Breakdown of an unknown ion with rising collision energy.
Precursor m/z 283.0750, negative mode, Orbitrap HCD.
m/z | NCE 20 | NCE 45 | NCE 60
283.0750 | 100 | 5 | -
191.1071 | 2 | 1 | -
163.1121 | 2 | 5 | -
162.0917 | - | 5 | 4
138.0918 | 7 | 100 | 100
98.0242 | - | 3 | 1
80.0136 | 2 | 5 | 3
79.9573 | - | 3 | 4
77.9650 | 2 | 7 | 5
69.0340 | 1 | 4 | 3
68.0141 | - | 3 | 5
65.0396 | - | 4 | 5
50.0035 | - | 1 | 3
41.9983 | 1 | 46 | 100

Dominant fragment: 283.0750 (C12H15N2O4S-) at low energy, 41.9983 (CNO-) at high energy.
{"adduct": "[M-H]-", "fragments": "138.0918 C8H12NO-, 41.9983 CNO-", "formula": "C12H16N2O4S", "smiles": "O=C(NS(=O)(=O)Cc1ccon1)C1CC2CCC1C2"}
